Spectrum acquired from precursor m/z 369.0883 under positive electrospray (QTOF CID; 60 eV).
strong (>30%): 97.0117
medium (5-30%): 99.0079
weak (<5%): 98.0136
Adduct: [M+Na]+
Candidate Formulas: C17H18N2O4S (+1.0 ppm), C15H20F2N2OS2 (+1.6 ppm), C14H25ClF2OS2 (-3.6 ppm), C13H18N2O9 (-6.2 ppm); 93 CHNOPSFCl formulas within 10 ppm
Formula: C17H18N2O4S
Fragments: 97.0117 C5H5S+
Smiles: O=C(O)c1cccc(C(=O)N(Cc2cccs2)CC2CCCO2)n1
